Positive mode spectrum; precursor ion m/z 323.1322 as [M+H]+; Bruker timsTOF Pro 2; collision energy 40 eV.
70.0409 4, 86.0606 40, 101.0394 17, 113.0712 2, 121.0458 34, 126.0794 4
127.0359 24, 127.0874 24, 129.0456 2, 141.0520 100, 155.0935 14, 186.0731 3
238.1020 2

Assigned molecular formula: C15H16F2N4O2
Assign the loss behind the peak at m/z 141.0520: C7H10N4O2
Canonical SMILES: O=C(CCc1cc(F)ccc1F)NC1COCC1n1ccnn1
Known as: 3-(2,5-difluorophenyl)-N-[(3R,4S)-4-(1H-1,2,3-triazol-1-yl)oxolan-3-yl]propanamide
